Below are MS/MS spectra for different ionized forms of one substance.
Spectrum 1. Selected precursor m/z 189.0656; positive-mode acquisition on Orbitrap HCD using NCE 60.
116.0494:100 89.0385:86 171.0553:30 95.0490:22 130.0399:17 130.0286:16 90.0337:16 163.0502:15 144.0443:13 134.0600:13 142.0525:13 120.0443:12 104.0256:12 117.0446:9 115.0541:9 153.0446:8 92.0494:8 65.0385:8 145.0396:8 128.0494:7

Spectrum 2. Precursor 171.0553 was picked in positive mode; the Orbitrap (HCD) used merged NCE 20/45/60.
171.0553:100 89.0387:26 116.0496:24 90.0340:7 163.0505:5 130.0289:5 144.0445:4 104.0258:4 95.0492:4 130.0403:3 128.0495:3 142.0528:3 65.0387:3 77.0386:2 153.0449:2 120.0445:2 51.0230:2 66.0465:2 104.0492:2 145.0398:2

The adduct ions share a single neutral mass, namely 188.0583 from 189.0656 as [M+H]+; 188.0586 from 171.0553 as [M+H-H2O]+.
Question: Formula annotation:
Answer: C10H8N2O2
Question: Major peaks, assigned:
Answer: from the [M+H]+ precursor, 171.0553 C10H7N2O+; 142.0525 C9H6N2+; 104.0256 C7H4O+; 95.0490 C6H7O+; 89.0385 C7H5+
Question: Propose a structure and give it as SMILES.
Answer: O=C(O)c1ccccc1-n1cccn1
Question: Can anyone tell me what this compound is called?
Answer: 2-(1H-pyrazol-1-yl)benzoic acid
